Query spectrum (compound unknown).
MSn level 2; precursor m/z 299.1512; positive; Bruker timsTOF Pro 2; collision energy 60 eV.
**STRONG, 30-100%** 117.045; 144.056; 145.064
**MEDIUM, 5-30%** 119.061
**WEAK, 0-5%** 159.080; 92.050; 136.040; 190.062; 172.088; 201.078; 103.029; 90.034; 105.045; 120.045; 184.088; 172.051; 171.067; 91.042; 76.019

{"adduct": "[M+H]+", "formula": "C16H18N4O2", "groups": "amide; pyridine; morpholine; imidazole", "smiles": "O=C(c1ccnc(-c2ncc[nH]2)c1)N1CCOC(C2CC2)C1", "name": "2-cyclopropyl-4-[2-(1H-imidazol-2-yl)pyridine-4-carbonyl]morpholine"}
